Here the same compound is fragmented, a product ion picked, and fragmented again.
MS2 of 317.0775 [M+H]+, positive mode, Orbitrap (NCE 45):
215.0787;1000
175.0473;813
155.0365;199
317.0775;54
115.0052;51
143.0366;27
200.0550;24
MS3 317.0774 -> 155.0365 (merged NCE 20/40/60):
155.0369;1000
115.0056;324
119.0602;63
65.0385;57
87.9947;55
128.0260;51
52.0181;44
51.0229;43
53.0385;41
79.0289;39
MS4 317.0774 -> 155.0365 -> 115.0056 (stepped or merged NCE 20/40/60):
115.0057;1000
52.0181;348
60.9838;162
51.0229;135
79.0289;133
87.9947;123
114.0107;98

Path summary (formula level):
C13H13ClF3N4+ -(C6H5F3N2)-> C7H8ClN2+ -(C3H4)-> C4H4ClN2+
formula	C13H12ClF3N4
smiles	FC(F)(F)c1ccc(N2CC(Cn3cc(Cl)cn3)C2)nc1
